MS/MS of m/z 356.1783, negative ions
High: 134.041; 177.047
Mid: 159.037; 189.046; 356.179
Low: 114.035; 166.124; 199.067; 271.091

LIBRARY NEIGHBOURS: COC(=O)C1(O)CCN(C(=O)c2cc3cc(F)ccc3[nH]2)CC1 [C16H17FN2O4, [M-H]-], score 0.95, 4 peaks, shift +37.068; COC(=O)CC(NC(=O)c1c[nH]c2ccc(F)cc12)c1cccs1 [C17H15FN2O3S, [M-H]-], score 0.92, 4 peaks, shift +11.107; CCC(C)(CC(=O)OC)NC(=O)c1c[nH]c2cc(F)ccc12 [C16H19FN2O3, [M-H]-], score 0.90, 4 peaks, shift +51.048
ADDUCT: [M-H]-
FORMULA: C20H24FN3O2
SMILES: O=C(c1cc2cc(F)ccc2[nH]1)N1CCC(C(=O)N2CCCCC2)CC1
INSTRUMENT: Bruker timsTOF Pro 2
COLLISION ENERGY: 40 eV
CCS: 184.2
